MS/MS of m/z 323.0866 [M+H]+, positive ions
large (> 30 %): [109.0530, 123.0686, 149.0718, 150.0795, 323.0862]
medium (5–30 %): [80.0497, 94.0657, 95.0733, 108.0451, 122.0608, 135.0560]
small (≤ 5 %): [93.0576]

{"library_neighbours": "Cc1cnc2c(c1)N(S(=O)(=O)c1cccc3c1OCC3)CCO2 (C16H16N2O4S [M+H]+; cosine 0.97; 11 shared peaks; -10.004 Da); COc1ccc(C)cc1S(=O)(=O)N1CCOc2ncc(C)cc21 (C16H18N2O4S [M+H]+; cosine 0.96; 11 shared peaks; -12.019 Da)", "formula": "C15H15FN2O3S", "fragments": "95.0733 C6H9N+, 94.0657 C6H8N+, 93.0576 C6H7N+, 80.0497 C5H6N+", "smiles": "Cc1cnc2c(c1)N(S(=O)(=O)c1cc(F)ccc1C)CCO2", "instrument": "Bruker timsTOF Pro 2", "collision_energy": "stepped 20/40/60 eV", "ccs": "167.8"}
